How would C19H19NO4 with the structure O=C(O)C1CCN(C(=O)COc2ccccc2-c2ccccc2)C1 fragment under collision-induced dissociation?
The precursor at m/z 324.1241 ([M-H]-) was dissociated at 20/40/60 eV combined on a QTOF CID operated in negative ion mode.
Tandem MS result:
Large (>30%) at m/z 169.0658, 324.1242.
Medium (5-30%) at m/z 114.0554, 226.0875.
Small (<5%) at m/z 141.0706, 168.0817, 222.1285, 280.1328.
